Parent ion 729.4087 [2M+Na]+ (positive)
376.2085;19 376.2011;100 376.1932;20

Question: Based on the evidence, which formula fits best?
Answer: C21H27N3O2
Question: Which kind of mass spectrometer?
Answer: Bruker timsTOF Pro 2
Question: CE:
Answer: 60 eV
Question: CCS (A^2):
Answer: 287.1
